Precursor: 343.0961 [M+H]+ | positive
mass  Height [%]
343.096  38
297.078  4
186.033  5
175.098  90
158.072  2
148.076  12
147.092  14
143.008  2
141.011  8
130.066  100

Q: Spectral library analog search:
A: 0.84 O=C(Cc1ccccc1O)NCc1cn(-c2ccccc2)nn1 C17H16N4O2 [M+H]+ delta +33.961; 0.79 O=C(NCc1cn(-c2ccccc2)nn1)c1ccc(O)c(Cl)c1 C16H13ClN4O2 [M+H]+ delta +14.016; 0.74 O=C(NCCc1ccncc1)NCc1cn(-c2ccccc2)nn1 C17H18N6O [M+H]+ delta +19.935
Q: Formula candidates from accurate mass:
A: C17H15ClN4O2 (+1.4 ppm), C12H20F2N2O3S2 (+1.4 ppm), C10H12ClFN10O (+5.9 ppm), C7H18F4N6OS2 (-9.2 ppm), C17H20ClFO2S (+9.3 ppm); 104 CHNOPSFCl formulas within 10 ppm
Q: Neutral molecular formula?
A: C17H15ClN4O2
Q: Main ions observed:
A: 175.098 C9H11N4+, 148.076 C9H10NO+, 141.011 C7H6ClO+
Q: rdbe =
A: 12
Q: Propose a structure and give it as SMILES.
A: O=C(Cc1ccc(O)cc1Cl)NCc1cn(-c2ccccc2)nn1
Q: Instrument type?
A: Bruker timsTOF Pro 2
Q: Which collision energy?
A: 20 eV
Q: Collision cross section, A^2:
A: 182.4
